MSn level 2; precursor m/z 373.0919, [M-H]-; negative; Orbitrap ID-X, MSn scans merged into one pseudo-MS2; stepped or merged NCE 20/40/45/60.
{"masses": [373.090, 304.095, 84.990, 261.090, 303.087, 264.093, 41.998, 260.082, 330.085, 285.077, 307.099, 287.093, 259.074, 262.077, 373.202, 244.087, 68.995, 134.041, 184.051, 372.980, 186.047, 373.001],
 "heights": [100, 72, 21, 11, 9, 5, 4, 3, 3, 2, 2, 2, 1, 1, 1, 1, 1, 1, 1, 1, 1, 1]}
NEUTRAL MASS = 374.0991
CANDIDATE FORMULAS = C18H13F3N4O2 (+0.3 ppm), C13H11FN10O3 (-2.1 ppm), C13H22ClF2N2O4P (+4.8 ppm); 73 CHNOPSFCl formulas within 5 ppm
FORMULA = C18H13F3N4O2
FRAGMENTS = 304.095 C17H12N4O2-, 84.990 CF3O-, 41.998 CNO-
DIAGNOSTIC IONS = 41.998 = cyanate
CLASS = Pyrimidines and pyrimidine derivatives
NAME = GNF-2
SMILES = NC(=O)c1cccc(-c2cc(Nc3ccc(OC(F)(F)F)cc3)ncn2)c1
